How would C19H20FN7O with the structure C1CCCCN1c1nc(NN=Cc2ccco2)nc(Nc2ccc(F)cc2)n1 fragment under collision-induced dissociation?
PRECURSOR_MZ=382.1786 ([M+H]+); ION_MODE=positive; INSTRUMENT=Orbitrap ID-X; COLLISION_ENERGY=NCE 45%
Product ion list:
- abundant, over 30%: 84.0803 [C5H10N+]	179.0723	259.1094 [C12H12FN6+]	287.1413 [C14H16FN6+]	289.1570 [C14H18FN6+]	314.1522 [C15H17FN7+]	382.1790 [C19H21FN7O+]
- less abundant, 5 to 30%: 111.0912	137.0505	153.1130	204.0674 [C9H7FN5+]	205.0753	233.0949 [C10H10FN6+]	245.0945 [C11H10FN6+]	246.1016	273.1253 [C13H14FN6+]
